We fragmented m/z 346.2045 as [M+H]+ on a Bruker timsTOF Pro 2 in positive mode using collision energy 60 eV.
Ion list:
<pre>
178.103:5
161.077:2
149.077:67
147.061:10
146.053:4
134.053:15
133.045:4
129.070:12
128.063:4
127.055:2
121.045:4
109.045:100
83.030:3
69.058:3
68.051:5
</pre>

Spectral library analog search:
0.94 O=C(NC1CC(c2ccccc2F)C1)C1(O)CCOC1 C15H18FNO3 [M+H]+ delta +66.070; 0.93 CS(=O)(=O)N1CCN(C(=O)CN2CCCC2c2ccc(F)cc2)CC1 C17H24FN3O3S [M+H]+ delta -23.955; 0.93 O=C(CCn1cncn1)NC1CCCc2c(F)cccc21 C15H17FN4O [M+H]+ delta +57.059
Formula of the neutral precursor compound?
C18H24FN5O
Identify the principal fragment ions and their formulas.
178.103 C11H13FN+, 149.077 C10H10F+, 147.061 C10H8F+, 134.053 C9H7F+, 133.045 C9H6F+, 129.070 C10H9+, 109.045 C7H6F+, 68.051 C4H6N+
Loss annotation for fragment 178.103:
C7H12N4O
Annotated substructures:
tertiary amine, benzene ring, pyrrolidine, aryl fluoride
Assigned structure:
Fc1cccc(C2CCCN2Cc2nnnn2CC2CCOCC2)c1
